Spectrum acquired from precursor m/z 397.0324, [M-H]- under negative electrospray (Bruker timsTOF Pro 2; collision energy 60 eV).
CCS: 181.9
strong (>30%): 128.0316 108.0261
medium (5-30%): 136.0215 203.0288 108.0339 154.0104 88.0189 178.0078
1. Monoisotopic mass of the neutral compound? 398.0400
2. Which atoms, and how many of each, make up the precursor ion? C18H13Cl2F2N2O2-
3. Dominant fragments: 154.0104 C7H2F2NO-; 128.0316 C6H4F2N-; 88.0189 C6H2N-
4. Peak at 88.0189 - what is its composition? C6H2N-
5. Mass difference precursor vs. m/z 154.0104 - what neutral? C11H11Cl2NO
6. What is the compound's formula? C18H14Cl2F2N2O2
7. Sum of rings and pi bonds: 11
8. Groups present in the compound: amide; benzene ring; pyrrolidine; aryl fluoride; aryl chloride
9. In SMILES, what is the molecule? O=C(Nc1cc(F)ccc1F)C1CCCN1C(=O)c1cc(Cl)ccc1Cl
